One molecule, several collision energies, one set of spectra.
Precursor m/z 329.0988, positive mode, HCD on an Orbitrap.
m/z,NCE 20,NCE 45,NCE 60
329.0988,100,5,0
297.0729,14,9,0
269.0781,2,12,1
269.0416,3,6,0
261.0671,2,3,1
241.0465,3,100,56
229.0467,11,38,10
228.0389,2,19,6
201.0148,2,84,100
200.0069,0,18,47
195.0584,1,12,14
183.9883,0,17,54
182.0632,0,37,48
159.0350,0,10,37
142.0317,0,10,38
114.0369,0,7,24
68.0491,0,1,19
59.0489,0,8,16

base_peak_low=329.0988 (C14H21N2O3S2+); base_peak_high=201.0148 (C7H9N2OS2+)
Adduct	[M+H]+
Fragments	297.0729 C13H17N2O2S2+, 269.0781 C12H17N2OS2+, 241.0465 C10H13N2OS2+, 229.0467 C9H13N2OS2+, 228.0389 C9H12N2OS2+, 201.0148 C7H9N2OS2+, 200.0069 C7H8N2OS2+, 195.0584 C9H11N2OS+
Formula	C14H20N2O3S2
Smiles	CCC(Sc1nc2c(c(=O)n1CC)SC(C)C2)C(=O)OC
